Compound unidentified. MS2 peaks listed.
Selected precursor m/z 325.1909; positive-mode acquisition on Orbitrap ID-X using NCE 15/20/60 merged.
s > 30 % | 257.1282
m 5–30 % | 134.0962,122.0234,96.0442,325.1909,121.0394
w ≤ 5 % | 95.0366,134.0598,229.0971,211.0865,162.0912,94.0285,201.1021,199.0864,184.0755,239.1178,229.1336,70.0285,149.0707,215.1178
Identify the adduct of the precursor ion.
[M+H]+
Monoisotopic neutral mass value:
324.1838
Formula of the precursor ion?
C20H25N2O2+
Label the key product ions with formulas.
257.1282 C15H17N2O2+, 134.0962 C9H12N+, 122.0234 C6H4NO2+
Write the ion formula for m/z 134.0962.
C9H12N+
Which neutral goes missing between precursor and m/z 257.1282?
C5H8
Formula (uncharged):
C20H24N2O2
What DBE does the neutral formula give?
10
Functional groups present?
amide, benzene ring, pyridine
Give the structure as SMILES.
CCN(C(=O)c1ccnc(OC2CCCC2)c1)c1ccccc1C
Title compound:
2-(cyclopentyloxy)-N-ethyl-N-(o-tolyl)isonicotinamide
